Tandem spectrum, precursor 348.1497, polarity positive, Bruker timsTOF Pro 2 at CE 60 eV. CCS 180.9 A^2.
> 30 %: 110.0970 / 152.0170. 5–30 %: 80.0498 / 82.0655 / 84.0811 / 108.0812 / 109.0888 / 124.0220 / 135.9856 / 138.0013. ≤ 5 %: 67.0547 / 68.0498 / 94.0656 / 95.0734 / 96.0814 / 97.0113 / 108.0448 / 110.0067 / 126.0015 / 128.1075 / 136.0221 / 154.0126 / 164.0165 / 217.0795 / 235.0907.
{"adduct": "[M+H]+", "formula": "C16H21N5O2S", "smiles": "CC(C(=O)Nc1sccc1C(N)=O)N1CCCC1Cn1cccn1"}
